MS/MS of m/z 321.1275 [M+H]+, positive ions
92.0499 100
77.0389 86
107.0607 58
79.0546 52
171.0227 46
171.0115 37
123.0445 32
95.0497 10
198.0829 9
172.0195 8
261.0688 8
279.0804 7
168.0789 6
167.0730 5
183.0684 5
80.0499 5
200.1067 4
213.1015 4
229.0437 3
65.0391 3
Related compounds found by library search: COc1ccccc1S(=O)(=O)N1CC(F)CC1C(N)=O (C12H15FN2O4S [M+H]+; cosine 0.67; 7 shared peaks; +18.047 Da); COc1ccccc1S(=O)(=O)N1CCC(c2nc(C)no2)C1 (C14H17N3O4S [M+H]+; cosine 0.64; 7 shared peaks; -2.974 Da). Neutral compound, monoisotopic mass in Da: 320.1195. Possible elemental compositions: C16H20N2O3S (+2.4 ppm), C14H22F2N2S2 (+3.1 ppm), C18H18F2O3 (-6.8 ppm); 56 CHNOPSFCl formulas within 10 ppm. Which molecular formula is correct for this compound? C16H20N2O3S. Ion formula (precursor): C16H21N2O3S+. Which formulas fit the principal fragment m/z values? 171.0115 C7H7O3S+; 107.0607 C6H7N2+; 92.0499 C6H6N+; 79.0546 C6H7+; 77.0389 C6H5+. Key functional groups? methoxy, sulfonamide, benzene ring, pyridine. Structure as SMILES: COc1ccccc1S(=O)(=O)N(Cc1ccccn1)C(C)C. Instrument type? Bruker timsTOF Pro 2. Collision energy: 40 eV. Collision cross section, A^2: 168.3.
